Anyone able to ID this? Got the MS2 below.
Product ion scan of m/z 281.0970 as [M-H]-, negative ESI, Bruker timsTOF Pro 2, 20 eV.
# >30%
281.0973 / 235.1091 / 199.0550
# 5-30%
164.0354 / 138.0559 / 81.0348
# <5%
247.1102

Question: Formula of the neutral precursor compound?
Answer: C13H18N2O3S
Question: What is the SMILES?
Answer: Cc1occc1C(=O)NCC(=O)NC1CCSCC1
